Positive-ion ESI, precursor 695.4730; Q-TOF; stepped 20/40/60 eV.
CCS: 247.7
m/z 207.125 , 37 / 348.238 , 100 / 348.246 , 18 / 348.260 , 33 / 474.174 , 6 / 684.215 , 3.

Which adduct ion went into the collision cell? [2M+H]+. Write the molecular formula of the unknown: C18H29N5O2. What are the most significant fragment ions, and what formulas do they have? 348.238 C18H30N5O2+; 207.125 C10H15N4O+. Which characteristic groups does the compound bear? urea; pyrrolidine. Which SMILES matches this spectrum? C1CCCc2nnc(CCNC(=O)N3CCC4(CCCOC4)C3)n2C1.
